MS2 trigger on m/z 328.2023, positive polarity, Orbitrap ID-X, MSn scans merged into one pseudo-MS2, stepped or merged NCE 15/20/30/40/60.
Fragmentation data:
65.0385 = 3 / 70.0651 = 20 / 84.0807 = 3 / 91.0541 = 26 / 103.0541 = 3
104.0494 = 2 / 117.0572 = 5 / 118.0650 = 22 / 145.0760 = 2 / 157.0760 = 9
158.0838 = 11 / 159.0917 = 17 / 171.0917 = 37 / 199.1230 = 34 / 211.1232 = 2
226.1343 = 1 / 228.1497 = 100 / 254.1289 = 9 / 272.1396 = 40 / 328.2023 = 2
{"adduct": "[M+H]+", "formula": "C19H25N3O2", "smiles": "CC(C)(C)OC(=O)N1CCCC(c2ncc(-c3ccccc3)[nH]2)C1", "name": "tert-Butyl 3-(4-phenyl-1H-imidazol-2-yl)piperidine-1-carboxylate"}
